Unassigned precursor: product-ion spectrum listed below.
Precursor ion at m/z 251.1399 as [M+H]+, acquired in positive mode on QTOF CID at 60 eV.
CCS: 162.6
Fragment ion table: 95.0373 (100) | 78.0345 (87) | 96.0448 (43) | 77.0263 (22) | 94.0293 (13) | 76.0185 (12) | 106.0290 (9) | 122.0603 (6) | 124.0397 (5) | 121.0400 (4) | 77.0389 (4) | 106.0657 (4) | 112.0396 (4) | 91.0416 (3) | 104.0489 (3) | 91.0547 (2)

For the [M+H]+ case the neutral comes to 251.1399 - 1.0073 = 250.1326 Da.
Searched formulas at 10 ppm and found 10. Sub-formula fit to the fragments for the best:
C13H18N2O3 +3.5 ppm, 100%
C11H15FN6 -6.4 ppm, 43%
C8H19ClN6O +6.9 ppm, 34%
C7H19N6O2P +7.6 ppm, 54%
Taking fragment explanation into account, C13H18N2O3 ranks highest (+3.5 ppm; RDBE 6).
Main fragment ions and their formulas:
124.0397 C6H6NO2+, loss of C7H13NO
122.0603 C7H8NO+, loss of C6H11NO2
106.0290 C6H4NO+, loss of C7H15NO2
96.0448 C5H6NO+, loss of C8H13NO2
95.0373 C5H5NO+, loss of C8H14NO2
94.0293 C5H4NO+, loss of C8H15NO2
78.0345 C5H4N+, loss of C8H15NO3
77.0263 C5H3N+, loss of C8H16NO3
76.0185 C5H2N+, loss of C8H17NO3
Fragment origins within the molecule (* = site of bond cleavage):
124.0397 *C(=O)c1cc[nH]c(=O)c1
96.0448 *c1cc[nH]c(=O)c1
95.0373 *c1cc[nH]c(=O)c1
94.0293 *c1cc[nH]c(=O)c1
Output: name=4-[(5S)-2,2,5-trimethylmorpholine-4-carbonyl]-1,2-dihydropyridin-2-one; formula=C13H18N2O3; smiles=c1cc(C(=O)N2CC(C)(C)OCC2C)cc(=O)[nH]1
Record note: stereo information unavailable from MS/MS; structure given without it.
